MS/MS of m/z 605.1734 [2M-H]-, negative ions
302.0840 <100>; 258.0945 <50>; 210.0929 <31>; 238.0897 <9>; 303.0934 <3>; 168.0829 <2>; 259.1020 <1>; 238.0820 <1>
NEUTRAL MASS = 303.0907
FORMULA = C16H14FNO4
RDBE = 10
SMILES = O=C(O)c1coc(C(=O)NCC2(c3ccccc3F)CC2)c1
INSTRUMENT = Bruker timsTOF Pro 2
COLLISION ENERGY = stepped 20/40/60 eV
CCS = 245.7
